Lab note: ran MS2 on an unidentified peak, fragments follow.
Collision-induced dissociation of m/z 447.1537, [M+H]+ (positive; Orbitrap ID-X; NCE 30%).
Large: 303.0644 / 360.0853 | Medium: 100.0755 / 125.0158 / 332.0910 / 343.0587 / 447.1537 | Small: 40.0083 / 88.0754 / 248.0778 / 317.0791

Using [M+H]+, the arithmetic 447.1537 - 1.0073 gives 446.1464 Da for M.
Considering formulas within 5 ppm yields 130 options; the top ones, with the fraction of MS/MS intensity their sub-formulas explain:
C20H22F4N2O5 -0.1 ppm, 99%
C14H24F2N4O10 +0.8 ppm, 99%
C20H23ClN6O4 -1.1 ppm, 99%
Tie-break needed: C20H23ClN6O4 = C20H22F4N2O5 on fragment coverage. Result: C20H23ClN6O4 (-1.1 ppm, RDBE 12).
Proposed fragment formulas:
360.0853 C16H15ClN5O3+, loss of morpholine (C4H9NO)
343.0587 C16H12ClN4O3+, loss of C4H12N2O
332.0910 C15H15ClN5O2+, loss of C5H9NO2
303.0644 C14H12ClN4O2+, loss of C6H12N2O2
125.0158 C7H6Cl+, loss of C13H18N6O4; chlorobenzyl
100.0755 C5H10NO+, loss of C15H14ClN5O3; methylene-morpholinium
Fragmentation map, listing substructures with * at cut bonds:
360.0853 *Cc1nc2c(c(=O)n(Cc3ccc(Cl)cc3)c(=O)n2C)n1CC(N)=O
343.0587 *Cc1nc2c(c(=O)n(Cc3ccc(Cl)cc3)c(=O)n2C)n1CC(*)=O
125.0158 *Cc1ccc(Cl)cc1
100.0755 *CN1CCOCC1
Result: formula C20H23ClN6O4, SMILES C(N)(=O)Cn1c(CN2CCOCC2)nc2c1c(=O)n(Cc1ccc(Cl)cc1)c(=O)n2C
